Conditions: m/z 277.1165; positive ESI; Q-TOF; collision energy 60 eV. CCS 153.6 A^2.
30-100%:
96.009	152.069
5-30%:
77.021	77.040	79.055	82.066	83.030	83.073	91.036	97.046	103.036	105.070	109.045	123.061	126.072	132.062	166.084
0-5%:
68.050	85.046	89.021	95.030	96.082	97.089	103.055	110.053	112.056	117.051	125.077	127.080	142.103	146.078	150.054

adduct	[M+H]+
neutral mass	276.1086
precursor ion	C12H16F3N2O2+
formula	C12H15F3N2O2
rdbe	5
smiles	CC1(C)CN(C(=O)c2ccon2)CCC1C(F)(F)F
name	3,3-dimethyl-1-(1,2-oxazole-3-carbonyl)-4-(trifluoromethyl)piperidine
